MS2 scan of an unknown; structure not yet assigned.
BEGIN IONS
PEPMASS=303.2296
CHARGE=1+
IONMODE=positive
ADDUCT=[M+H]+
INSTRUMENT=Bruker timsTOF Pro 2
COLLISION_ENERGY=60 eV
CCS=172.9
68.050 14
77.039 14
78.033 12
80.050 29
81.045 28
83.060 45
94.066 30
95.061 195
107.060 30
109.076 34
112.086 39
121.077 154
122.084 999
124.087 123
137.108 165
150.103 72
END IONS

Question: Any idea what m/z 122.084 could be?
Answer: C7H10N2+
Question: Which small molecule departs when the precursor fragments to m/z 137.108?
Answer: C8H14N4
Question: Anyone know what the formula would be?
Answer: C16H26N6
Question: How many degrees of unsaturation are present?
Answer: 7
Question: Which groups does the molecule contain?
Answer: secondary amine, pyrazole
Question: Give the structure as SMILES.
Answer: CCc1nc2n(n1)CC(NCc1c[nH]nc1C(C)(C)C)CC2
